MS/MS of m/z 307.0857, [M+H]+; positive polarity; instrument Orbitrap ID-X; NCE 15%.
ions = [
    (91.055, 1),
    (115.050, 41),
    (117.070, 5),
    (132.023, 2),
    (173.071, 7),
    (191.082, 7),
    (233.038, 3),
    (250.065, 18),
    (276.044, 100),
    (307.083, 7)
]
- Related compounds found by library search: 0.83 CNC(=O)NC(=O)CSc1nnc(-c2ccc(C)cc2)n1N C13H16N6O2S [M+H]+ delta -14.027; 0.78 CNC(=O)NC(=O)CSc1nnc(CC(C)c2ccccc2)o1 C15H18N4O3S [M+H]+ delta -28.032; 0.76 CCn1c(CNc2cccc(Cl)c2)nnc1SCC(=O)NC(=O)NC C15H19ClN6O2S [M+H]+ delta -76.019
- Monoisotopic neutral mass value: 306.0787
- Molecular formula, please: C13H14N4O3S
- Determine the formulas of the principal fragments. 276.044 C12H10N3O3S+; 250.065 C11H12N3O2S+; 233.038 C11H9N2O2S+; 115.050 C4H7N2O2+
- Which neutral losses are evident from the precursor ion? CH5N (methylamine) to 276.044
- Functional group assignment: amide, imide, urea, thioether, benzene ring
- In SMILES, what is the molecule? CNC(=O)NC(=O)CSc1nnc(Cc2ccccc2)o1
